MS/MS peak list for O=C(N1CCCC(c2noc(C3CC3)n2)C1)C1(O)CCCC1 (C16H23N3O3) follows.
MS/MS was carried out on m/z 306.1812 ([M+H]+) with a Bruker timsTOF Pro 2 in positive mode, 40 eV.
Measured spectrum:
BIG PEAKS, 30-100%: 95.049 [C6H7O+], 126.103 [C6H12N3+], 194.129 [C10H16N3O+]
MID-SIZE PEAKS, 5-30%: 67.054 [C5H7+], 85.065 [C5H9O+], 109.076 [C6H9N2+]
Collision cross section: 169.4
